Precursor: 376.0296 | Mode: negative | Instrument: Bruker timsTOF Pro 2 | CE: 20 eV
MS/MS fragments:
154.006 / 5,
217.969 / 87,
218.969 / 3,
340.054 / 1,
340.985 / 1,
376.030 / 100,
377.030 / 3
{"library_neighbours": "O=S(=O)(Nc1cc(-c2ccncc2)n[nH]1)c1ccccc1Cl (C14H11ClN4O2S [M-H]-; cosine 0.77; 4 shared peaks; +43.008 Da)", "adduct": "[M+Cl]-", "candidate_formulas": "C14H16ClN3O3S (+0.3 ppm), C8H16F4N3O3PS (+4.7 ppm), C14H16ClF4NS (-7.7 ppm), C11H15F3N3O2PS (+8.0 ppm), C10H20N3O4PS2 (-9.0 ppm); 103 CHNOPSFCl formulas within 10 ppm", "formula": "C14H16ClN3O3S", "smiles": "N#CCN(C1CCCC1)S(=O)(=O)c1cc(Cl)cc(C(N)=O)c1"}
